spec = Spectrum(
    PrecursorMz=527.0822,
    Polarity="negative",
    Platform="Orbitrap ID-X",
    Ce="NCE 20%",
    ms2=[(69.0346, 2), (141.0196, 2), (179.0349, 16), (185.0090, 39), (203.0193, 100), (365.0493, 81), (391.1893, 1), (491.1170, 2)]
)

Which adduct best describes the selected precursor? [M-H]-. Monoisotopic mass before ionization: 528.0904. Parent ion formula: C25H19O13-. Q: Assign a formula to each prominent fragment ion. 365.0493 C16H13O10-; 203.0193 C7H7O7-; 185.0090 C7H5O6-. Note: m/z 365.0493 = C16H13O10-. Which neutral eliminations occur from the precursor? C9H6O3 (a caffeoyl unit) to 365.0493. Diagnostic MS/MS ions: 179.0349 = caffeate. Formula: C25H20O13. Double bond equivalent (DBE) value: 16. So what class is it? Tetracarboxylic acids and derivatives. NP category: Shikimates and Phenylpropanoids / Phenylpropanoids (C6-C3). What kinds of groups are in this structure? carboxylic acid; ester; phenol; benzene ring. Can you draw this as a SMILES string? O=C(C=Cc1ccc(O)c(O)c1)OC1C=C(C(=O)O)OC(C(=O)O)C1OC(=O)C=Cc1ccc(O)c(O)c1. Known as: (2S,3R,4R)-3,4-bis[[(E)-3-(3,4-dihydroxyphenyl)prop-2-enoyl]oxy]-3,4-dihydro-2H-pyran-2,6-dicarboxylic acid. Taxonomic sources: Ipomoea batatas.
